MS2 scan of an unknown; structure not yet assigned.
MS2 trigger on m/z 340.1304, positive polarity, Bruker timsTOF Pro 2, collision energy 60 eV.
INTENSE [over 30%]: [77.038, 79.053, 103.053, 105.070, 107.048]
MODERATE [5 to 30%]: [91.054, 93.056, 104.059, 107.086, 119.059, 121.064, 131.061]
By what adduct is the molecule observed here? [M+H]+. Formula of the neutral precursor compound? C18H17N3O4. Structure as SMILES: Cc1ccc(C)c(OCC(=O)Nc2cccc(-c3noc(=O)[nH]3)c2)c1. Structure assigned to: 2-(2,5-dimethylphenoxy)-N-[3-(5-oxo-4,5-dihydro-1,2,4-oxadiazol-3-yl)phenyl]acetamide.
